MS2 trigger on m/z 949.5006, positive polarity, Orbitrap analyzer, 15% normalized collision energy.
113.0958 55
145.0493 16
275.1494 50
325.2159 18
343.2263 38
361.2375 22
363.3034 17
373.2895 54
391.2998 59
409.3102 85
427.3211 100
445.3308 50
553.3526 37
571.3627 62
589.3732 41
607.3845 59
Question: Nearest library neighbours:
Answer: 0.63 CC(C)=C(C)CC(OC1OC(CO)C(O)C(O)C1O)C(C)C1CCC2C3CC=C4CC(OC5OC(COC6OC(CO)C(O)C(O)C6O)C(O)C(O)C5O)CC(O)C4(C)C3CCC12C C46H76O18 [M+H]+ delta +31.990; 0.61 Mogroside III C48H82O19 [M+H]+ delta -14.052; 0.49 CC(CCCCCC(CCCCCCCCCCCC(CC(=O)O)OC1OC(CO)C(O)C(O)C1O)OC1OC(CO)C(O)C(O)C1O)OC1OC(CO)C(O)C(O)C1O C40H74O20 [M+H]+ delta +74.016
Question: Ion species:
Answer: [M+H]+
Question: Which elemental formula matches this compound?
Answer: C46H76O20
Question: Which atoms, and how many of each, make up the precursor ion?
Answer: C46H77O20+
Question: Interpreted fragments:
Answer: 571.3627 C34H51O7+; 427.3211 C28H43O3+; 409.3102 C28H41O2+
Question: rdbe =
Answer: 9
Question: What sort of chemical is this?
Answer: Steroidal glycosides
Question: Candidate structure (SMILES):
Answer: CC(C)=C(C)CC(O)C(C)C1CCC2C3C4OC4C4(O)CC(OC5OC(CO)C(OC6OC(CO)C(OC7OC(CO)C(O)C(O)C7O)C(O)C6O)C(O)C5O)CC(O)C4(C)C3CCC12C
